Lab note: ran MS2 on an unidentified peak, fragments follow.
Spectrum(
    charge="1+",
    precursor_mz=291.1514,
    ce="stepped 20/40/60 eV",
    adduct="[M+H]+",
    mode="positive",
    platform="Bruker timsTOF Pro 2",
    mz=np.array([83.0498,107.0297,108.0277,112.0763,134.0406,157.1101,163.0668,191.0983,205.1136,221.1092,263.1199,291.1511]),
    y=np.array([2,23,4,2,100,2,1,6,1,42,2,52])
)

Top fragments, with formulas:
221.1092 C12H14FN2O+, 191.0983 C11H12FN2+, 134.0406 C8H5FN+, 107.0297 C7H4F+
Neutral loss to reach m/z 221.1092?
C4H6O
Predicted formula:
C16H19FN2O2
Structure, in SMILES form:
CC1CN(Cc2ccc(C#N)cc2F)CC2(CCOC2)O1
